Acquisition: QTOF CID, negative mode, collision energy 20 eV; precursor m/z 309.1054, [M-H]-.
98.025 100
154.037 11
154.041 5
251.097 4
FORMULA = C15H16F2N2O3
FRAGMENTS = 98.025 C4H4NO2-
NAME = N-[1-(2,5-difluorophenyl)propyl]-2-[(5-methyl-1,2-oxazol-3-yl)oxy]acetamide
SMILES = CCC(NC(=O)COc1cc(C)on1)c1cc(F)ccc1F
